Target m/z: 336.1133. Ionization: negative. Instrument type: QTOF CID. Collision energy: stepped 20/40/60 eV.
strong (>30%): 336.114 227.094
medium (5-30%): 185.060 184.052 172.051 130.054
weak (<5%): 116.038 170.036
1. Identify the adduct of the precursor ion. [M-H]-
2. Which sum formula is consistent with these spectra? C14H19N5O3S
3. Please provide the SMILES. CN(C)S(=O)(=O)N1CCN(C(=O)c2ccc3[nH]cnc3c2)CC1
